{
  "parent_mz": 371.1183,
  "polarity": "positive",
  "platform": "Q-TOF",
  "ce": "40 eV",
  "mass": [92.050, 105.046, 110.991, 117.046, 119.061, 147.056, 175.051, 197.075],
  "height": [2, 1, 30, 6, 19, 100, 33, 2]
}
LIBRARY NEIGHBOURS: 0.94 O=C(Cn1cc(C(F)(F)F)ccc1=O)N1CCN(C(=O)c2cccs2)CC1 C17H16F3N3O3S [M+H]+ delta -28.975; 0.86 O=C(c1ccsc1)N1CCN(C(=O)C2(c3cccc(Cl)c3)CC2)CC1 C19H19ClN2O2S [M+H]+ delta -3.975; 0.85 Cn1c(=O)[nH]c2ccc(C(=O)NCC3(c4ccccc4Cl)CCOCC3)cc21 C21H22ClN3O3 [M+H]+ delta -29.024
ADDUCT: [M+H]+
FORMULA: C18H18N4O3S
RDBE: 12
SMILES: Cc1ccn(CC(=O)N2CCN(C(=O)c3cccs3)CC2)c(=O)c1C#N
